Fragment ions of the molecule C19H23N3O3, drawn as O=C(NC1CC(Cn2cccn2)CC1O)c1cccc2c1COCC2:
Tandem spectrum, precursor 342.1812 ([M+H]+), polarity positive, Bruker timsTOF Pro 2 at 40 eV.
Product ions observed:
[[69.0449, 0.048] [C3H5N2+] [77.0389, 0.033] [C6H5+] [79.0547, 0.090] [C6H7+] [103.0550, 0.057] [C8H7+] [105.0708, 0.052] [C8H9+] [133.0657, 0.128] [C9H9O+] [161.0607, 1.000] [C10H9O2+]]
